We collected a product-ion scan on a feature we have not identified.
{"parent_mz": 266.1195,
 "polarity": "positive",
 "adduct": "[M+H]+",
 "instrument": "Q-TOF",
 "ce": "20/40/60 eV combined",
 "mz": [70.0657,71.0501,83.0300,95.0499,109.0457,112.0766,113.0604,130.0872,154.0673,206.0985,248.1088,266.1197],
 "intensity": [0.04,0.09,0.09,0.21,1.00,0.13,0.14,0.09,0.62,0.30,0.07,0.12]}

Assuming [M+H]+, subtracting the adduct gives 266.1195 - 1.0073 = 265.1122 Da for the neutral.
Elemental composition C14H16FNO3 (+3.0 ppm, RDBE 7), picked from 17 formulas within 10 ppm.
Assign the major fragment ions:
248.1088 C14H15FNO2+, loss of water (H2O)
206.0985 C12H13FNO+, loss of acetic acid (C2H4O2)
154.0673 C8H9FNO+, loss of C6H8O2
130.0872 C6H12NO2+, loss of C8H5FO
113.0604 C6H9O2+, loss of C8H8FNO
112.0766 C6H10NO+, loss of C8H7FO2
109.0457 C7H6F+, loss of C7H11NO3; fluorobenzyl
71.0501 C4H7O+, loss of C10H10FNO2
70.0657 C4H8N+, loss of C10H9FO3
Record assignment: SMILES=O=C(O)CC(NC(=O)Cc1cccc(F)c1)C1CC1; formula=C14H16FNO3
